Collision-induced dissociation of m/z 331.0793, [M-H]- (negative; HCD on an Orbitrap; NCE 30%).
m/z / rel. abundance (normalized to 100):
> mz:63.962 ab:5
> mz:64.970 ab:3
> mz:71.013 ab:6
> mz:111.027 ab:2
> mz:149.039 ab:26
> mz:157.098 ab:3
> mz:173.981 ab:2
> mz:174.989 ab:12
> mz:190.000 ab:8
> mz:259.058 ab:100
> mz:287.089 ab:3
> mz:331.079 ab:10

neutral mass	332.0864
formula	C13H20N2O4S2
smiles	Cc1cc(C)c(S(=O)(=O)N2CCN(CCC(=O)O)CC2)s1
